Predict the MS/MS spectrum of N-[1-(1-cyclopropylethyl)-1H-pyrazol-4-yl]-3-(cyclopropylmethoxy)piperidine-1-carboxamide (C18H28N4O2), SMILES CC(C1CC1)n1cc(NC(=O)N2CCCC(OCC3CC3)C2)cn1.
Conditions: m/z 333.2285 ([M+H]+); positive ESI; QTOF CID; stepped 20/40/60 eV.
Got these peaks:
265.166 = 100%
211.119 = 62%
84.081 = 45%
333.229 = 21%
102.092 = 16%
164.082 = 15%
138.128 = 13%
279.182 = 13%
110.035 = 12%
193.109 = 8%
178.098 = 8%
182.118 = 8%
128.071 = 7%
122.035 = 6%
69.070 = 4%
138.103 = 4%
232.145 = 3%
156.139 = 3%
CCS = 186.3
